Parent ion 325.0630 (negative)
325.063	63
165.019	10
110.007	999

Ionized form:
[M-H]-
Which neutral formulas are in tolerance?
C8H13F2N6O4P (-0.4 ppm), C9H12F6N2O4 (+0.5 ppm), C15H13F3N2OS (+0.6 ppm), C13H16ClN4O2P (+1.0 ppm), C18H12F2N2S (+4.1 ppm); 92 CHNOPSFCl formulas within 10 ppm
Which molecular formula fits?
C15H13F3N2OS
Can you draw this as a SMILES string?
O=C(CCSc1ccccn1)Nc1ccccc1C(F)(F)F
Instrument:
Bruker timsTOF Pro 2
Collision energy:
20/40/60 eV combined
CCS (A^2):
167.9
